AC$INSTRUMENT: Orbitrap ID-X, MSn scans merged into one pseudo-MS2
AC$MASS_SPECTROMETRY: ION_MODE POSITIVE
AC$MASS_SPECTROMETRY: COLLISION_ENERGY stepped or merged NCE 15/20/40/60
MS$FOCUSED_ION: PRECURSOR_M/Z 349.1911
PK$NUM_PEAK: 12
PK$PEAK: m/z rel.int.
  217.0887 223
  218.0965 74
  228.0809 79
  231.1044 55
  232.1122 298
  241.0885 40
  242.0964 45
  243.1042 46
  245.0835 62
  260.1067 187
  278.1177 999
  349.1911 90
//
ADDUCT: [M+H]+
FORMULA: C22H24N2O2
FRAGMENTS: 278.1177 C18H16NO2+, 260.1067 C18H14NO+, 245.0835 C17H11NO+, 232.1122 C17H14N+, 231.1044 C17H13N+, 228.0809 C17H10N+, 218.0965 C16H12N+, 217.0887 C16H11N+
RDBE: 12
CLASS: Benzenoids > Benzene and substituted derivatives > Styrenes
NAME: Acrivastine
SMILES: Cc1ccc(C(=CCN2CCCC2)c2cccc(C=CC(=O)O)n2)cc1
